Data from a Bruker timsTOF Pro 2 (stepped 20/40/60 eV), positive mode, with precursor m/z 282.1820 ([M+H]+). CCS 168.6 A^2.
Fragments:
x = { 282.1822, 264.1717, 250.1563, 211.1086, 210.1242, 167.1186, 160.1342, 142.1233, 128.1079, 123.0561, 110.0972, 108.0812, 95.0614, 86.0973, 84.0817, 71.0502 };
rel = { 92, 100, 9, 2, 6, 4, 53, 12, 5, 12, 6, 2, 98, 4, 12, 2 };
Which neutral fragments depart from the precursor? H2O (water) to 264.1717
Anyone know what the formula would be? C14H23N3O3
Q: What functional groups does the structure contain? amide; methoxy; morpholine; pyrazole
Top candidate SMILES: COCC1CN(C(=O)Cc2ccn(C)n2)CC(C)(C)O1
